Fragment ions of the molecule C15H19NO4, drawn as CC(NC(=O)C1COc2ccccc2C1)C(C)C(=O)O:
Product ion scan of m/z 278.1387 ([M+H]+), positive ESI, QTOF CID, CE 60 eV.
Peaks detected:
77.039	24%
79.054	16%
91.054	5%
103.054	29%
105.071	100%
115.054	8%
133.064	11%
